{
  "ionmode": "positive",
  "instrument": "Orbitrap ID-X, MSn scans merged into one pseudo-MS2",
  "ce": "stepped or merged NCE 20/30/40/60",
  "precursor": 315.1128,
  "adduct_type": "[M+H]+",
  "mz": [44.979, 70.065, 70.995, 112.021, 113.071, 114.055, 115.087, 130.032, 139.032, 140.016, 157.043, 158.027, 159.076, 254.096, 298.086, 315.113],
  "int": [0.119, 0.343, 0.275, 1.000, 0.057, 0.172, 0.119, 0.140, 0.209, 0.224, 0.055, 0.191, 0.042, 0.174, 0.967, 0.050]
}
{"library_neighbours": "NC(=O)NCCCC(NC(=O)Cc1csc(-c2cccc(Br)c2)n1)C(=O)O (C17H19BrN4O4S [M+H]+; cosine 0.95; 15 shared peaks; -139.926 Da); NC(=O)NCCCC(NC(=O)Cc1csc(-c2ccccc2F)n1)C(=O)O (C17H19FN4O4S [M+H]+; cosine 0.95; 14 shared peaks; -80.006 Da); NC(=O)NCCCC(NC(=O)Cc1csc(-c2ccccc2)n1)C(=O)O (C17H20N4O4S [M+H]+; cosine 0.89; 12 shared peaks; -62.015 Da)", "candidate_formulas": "C14H19ClF4O (-1.7 ppm), C12H18N4O4S (+2.1 ppm), C15H15ClN6 (+2.7 ppm), C9H16F6N2O3 (-3.1 ppm), C11H23ClN2O4S (-3.8 ppm); 28 CHNOPSFCl formulas within 5 ppm", "formula": "C12H18N4O4S", "smiles": "Cc1nc(CC(=O)NC(CCCNC(N)=O)C(=O)O)cs1"}
